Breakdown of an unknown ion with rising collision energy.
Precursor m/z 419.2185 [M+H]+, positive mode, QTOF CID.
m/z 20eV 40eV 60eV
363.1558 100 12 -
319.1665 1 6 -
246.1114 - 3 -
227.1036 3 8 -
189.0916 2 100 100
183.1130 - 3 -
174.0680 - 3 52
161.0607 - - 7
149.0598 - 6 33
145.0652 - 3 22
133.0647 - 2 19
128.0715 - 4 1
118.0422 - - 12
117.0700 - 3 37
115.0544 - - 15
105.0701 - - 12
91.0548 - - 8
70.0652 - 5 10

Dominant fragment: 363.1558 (C18H23N2O6+) at low energy, 189.0916 (C12H13O2+) at high energy.
{"fragments": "363.1558 C18H23N2O6+; 189.0916 C12H13O2+; 174.0680 C11H10O2+; 149.0598 C9H9O2+; 145.0652 C10H9O+; 133.0647 C9H9O+; 118.0422 C8H6O+; 117.0700 C9H9+", "formula": "C22H30N2O6", "smiles": "CC(C)(C)OC(=O)N1CC(OCC(=O)N2CCCC2c2cccc3c2OCCO3)C1"}
